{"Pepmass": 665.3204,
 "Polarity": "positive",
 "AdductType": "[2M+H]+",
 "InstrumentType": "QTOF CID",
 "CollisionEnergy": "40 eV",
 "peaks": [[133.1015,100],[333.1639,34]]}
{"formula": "C18H24N2O2S", "fragments": "133.1015 C10H13+", "groups": "secondary amine, sulfonamide, benzene ring", "smiles": "Cc1cc(C)c(CNCCc2ccc(S(N)(=O)=O)cc2)c(C)c1", "name": "4-(2-{[(2,4,6-trimethylphenyl)methyl]amino}ethyl)benzene-1-sulfonamide"}
